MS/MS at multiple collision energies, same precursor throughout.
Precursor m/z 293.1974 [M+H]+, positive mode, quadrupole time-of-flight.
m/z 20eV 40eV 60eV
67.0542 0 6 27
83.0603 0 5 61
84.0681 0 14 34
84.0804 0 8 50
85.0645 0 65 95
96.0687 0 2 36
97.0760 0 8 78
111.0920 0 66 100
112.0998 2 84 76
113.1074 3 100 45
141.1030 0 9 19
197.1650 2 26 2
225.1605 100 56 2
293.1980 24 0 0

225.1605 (C12H21N2O2+) is most intense at low collision energy but is overtaken by 111.0920 (C6H11N2+) at high collision energy.
Question: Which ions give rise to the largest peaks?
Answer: 225.1605 C12H21N2O2+, 197.1650 C11H21N2O+, 141.1030 C7H13N2O+, 113.1074 C6H13N2+, 112.0998 C6H12N2+, 111.0920 C6H11N2+, 97.0760 C5H9N2+, 96.0687 C5H8N2+
Question: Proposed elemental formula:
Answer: C15H24N4O2
Question: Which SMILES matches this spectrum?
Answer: CCN1CCN(C(=O)C2CCCCO2)CC1c1ncc[nH]1
